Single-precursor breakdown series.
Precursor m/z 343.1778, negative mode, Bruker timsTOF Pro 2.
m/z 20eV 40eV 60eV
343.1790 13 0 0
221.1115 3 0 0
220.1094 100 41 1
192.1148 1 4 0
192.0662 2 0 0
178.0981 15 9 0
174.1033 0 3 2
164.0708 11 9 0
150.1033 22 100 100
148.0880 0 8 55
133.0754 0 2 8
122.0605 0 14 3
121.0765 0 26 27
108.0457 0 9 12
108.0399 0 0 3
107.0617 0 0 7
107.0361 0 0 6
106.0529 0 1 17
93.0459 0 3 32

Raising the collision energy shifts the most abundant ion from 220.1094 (C11H14N3O2-) to 150.1033 (C8H12N3-).
adduct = [M-H]-
formula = C18H24N4O3
smiles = Cc1ccn(CC(C)(O)C(=O)N2CCC(c3ncc[nH]3)CC2)c(=O)c1
name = 1-{2-hydroxy-3-[4-(1H-imidazol-2-yl)piperidin-1-yl]-2-methyl-3-oxopropyl}-4-methyl-1,2-dihydropyridin-2-one
